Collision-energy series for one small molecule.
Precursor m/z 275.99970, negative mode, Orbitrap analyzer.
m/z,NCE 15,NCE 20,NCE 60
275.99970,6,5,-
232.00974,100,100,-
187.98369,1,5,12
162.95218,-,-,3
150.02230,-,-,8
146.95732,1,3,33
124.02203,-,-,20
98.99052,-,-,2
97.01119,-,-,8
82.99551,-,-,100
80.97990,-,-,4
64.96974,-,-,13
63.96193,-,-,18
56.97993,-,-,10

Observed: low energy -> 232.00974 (C8H10NO3S2-) base peak; high energy -> 82.99551 (C4H3S-) base peak.
Anyone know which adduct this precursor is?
[M-H]-
Annotate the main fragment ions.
232.00974 C8H10NO3S2-; 187.98369 C6H6NO2S2-; 146.95732 C4H3O2S2-; 82.99551 C4H3S-; 64.96974 HO2S-; 63.96193 O2S-
What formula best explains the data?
C9H11NO5S2
What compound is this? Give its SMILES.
O=C(O)c1cc(S(=O)(=O)N2CCOCC2)cs1
